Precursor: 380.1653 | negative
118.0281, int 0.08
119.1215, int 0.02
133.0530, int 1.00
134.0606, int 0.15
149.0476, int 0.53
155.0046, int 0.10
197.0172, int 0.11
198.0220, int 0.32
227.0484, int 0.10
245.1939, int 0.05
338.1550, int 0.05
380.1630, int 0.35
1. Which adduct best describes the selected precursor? [M-H]-
2. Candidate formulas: C18H27N3O4S (+0.9 ppm), C21H23F4NO (+2.6 ppm), C9H26F3N9S2 (+5.5 ppm); 74 CHNOPSFCl formulas within 10 ppm
3. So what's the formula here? C18H27N3O4S
4. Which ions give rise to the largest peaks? 227.0484 C9H11N2O3S-, 198.0220 C8H8NO3S-, 155.0046 C6H5NO2S-, 134.0606 C8H8NO-, 133.0530 C8H7NO-
5. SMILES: CC(=O)Nc1ccc(S(=O)(=O)N(C)CC(=O)NC2CCCCCC2)cc1
6. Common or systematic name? N-cycloheptyl-2-(N-methyl-4-acetamidobenzenesulfonamido)acetamide
7. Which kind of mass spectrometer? Bruker timsTOF Pro 2
8. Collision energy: 40 eV
9. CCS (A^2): 193.4
